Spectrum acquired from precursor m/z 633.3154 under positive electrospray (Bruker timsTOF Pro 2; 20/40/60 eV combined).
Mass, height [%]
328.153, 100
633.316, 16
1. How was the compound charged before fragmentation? [2M+Na]+
2. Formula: C17H23NO4
3. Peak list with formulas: 328.153 C17H23NNaO4+
